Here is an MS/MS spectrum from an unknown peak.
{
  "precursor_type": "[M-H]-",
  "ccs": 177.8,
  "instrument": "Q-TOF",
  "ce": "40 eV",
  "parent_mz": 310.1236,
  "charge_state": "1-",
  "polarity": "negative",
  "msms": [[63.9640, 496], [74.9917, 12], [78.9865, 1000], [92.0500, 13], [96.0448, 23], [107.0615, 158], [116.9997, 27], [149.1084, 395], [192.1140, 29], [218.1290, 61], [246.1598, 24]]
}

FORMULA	C14H21N3O3S
SMILES	CCCn1ncc(C(=O)NC2CCS(=O)(=O)C2)c1C1CC1
